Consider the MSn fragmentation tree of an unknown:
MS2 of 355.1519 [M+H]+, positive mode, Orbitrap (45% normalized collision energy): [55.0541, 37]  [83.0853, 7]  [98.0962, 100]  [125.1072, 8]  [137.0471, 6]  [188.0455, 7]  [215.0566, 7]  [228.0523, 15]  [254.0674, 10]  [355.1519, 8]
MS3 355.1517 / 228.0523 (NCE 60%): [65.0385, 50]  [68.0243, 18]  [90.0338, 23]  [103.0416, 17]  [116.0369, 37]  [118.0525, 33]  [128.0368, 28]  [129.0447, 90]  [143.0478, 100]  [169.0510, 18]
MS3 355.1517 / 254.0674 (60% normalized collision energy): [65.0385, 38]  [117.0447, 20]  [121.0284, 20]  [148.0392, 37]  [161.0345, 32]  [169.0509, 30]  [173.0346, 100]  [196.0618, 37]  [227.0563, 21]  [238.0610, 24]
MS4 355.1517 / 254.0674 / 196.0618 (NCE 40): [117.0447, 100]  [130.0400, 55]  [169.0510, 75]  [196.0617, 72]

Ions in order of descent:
C17H19N6O3+, minus C7H13NO gives C10H6N5O2+
C17H19N6O3+, minus C5H11NO gives C12H8N5O2+, minus C2H2O2 gives C10H6N5+
Q: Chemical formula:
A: C17H18N6O3
Q: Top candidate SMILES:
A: CC1CCCN(c2nc3nonc3nc2Nc2ccc3c(c2)OCO3)C1
Q: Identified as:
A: N-(1,3-benzodioxol-5-yl)-6-(3-methylpiperidin-1-yl)[1,2,5]oxadiazolo[3,4-b]pyrazin-5-amine
